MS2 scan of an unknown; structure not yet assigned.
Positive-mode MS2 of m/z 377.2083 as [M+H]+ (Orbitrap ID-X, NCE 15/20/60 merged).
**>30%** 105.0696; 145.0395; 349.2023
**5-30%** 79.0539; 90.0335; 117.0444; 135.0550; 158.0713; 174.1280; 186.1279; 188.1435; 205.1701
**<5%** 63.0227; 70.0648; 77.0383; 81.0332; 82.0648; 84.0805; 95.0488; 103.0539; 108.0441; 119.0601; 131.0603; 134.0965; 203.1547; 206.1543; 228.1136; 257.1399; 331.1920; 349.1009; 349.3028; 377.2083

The [M+H]+ assignment implies a neutral mass of 377.2083 - 1.0073 = 376.2010 Da.
31 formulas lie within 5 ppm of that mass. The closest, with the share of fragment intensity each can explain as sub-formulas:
C21H24N6O -0.4 ppm, 100%
C20H28N2O5 +3.2 ppm, 96%
C18H25FN6O2 -3.4 ppm, 100%
Tie-break: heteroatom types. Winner C21H24N6O (-0.4 ppm, RDBE 13); runner-up C18H25FN6O2 needs more element kinds.
Peak-by-peak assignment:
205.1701 C13H21N2+, loss of C8H4N4O
188.1435 C13H18N+, loss of C8H7N5O
186.1279 C13H16N+, loss of C8H9N5O
174.1280 C12H16N+, loss of C9H9N5O
105.0696 C8H9+, loss of C13H16N6O
90.0335 C6H4N+, loss of C15H21N5O
79.0539 C6H7+, loss of C15H18N6O
The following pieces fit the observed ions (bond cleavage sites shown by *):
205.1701 *NCC1CCN(CCc2ccccc2)C1
188.1435 *CC1CCN(CCc2ccccc2)C1
186.1279 *CC1CCN(CCc2ccccc2)C1
174.1280 *C1CCN(CCc2ccccc2)C1
Formula C21H24N6O - structure n1nncn1-c1ccc(C(=O)NCC2CCN(CCc3ccccc3)C2)cc1.
